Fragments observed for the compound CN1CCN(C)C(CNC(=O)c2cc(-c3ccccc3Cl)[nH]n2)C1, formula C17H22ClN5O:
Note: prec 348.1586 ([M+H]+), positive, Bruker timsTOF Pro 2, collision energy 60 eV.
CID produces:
mz;abundance
70.067;6
82.066;9
84.082;16
96.082;7
97.078;3
98.085;5
112.100;4
113.108;3
123.000;3
149.016;15
150.012;41
205.017;100
Ion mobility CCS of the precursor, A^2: 187.4
